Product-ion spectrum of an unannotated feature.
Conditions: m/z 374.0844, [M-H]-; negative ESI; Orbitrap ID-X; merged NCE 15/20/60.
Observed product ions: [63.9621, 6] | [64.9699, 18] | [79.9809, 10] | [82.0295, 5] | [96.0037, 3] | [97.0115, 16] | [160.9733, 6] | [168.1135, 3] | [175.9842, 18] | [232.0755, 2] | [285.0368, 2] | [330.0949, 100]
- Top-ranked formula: C14H21N3O5S2
- 2D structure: CCNC(=O)CN1CCN(S(=O)(=O)c2cc(C(=O)O)sc2C)CC1
